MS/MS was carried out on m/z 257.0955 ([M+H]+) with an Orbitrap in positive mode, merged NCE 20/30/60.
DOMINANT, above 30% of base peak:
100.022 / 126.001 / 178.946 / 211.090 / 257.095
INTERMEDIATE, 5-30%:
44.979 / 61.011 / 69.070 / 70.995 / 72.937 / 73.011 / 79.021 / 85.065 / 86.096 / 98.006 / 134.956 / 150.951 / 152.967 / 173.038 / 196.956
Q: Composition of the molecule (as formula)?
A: C11H16N2O3S
Q: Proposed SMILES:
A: Cc1ncsc1C(=O)NC(C(=O)O)C(C)(C)C
